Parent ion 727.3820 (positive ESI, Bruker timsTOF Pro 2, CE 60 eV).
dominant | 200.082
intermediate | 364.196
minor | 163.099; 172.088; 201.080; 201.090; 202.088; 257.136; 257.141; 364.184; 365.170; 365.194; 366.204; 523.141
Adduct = [2M+H]+
Formula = C18H23F2N5O
Name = 1-(2,2-difluoroethyl)-4-[4-(5-ethyl-1H-1,2,4-triazol-3-yl)benzoyl]-1,4-diazepane
Smiles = CCc1nc(-c2ccc(C(=O)N3CCCN(CC(F)F)CC3)cc2)n[nH]1
